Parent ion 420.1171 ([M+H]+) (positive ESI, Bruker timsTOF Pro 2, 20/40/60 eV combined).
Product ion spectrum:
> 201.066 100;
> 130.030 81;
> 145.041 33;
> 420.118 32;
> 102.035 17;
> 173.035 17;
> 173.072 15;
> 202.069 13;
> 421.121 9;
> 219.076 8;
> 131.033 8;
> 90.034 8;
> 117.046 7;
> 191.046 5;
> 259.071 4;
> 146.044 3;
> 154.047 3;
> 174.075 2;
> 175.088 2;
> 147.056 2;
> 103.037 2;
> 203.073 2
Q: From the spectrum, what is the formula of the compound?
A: C20H16F3N3O4
Q: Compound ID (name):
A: {[2-(trifluoromethyl)phenyl]carbamoyl}methyl 3-ethyl-4-oxo-3,4-dihydrophthalazine-1-carboxylate
Q: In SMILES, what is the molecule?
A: CCn1nc(C(=O)OCC(=O)Nc2ccccc2C(F)(F)F)c2ccccc2c1=O
